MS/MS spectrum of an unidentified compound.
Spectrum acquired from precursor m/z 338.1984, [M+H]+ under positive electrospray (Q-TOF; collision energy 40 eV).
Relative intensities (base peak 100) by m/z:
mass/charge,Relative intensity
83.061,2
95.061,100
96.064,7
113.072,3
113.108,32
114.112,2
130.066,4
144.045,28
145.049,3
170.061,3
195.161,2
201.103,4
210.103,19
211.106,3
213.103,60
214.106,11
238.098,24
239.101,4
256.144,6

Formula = C19H23N5O
Name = 2-{4-[(1-methyl-1H-imidazol-2-yl)methyl]-1,4-diazepane-1-carbonyl}-1H-indole
Smiles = Cn1ccnc1CN1CCCN(C(=O)c2cc3ccccc3[nH]2)CC1
